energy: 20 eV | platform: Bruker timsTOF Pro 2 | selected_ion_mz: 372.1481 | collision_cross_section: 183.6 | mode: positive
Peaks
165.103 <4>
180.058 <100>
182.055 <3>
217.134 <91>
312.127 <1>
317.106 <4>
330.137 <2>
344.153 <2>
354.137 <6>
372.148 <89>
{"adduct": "[M+H]+", "neutral_losses": "H2O (water) to 354.137", "formula": "C20H22ClN3O2", "smiles": "CC(=O)N(C)c1cccc(NC2CCCN(c3ccccc3Cl)C2=O)c1"}
